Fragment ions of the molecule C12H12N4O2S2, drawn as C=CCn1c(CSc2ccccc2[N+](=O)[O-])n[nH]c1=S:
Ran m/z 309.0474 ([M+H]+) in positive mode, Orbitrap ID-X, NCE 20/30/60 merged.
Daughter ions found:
STRONG [30-100%] | 154.0435 [C6H8N3S+] 155.0514 170.9557
MEDIUM [5-30%] | 309.0483 [C12H13N4O2S2+] 132.0227 96.0682 172.0543 188.9664 152.9452 114.0120 [C3H4N3S+] 95.0604 59.9901 140.0278 [C5H6N3S+] 68.0494 42.0338 44.9793 [CHS+] 55.0290
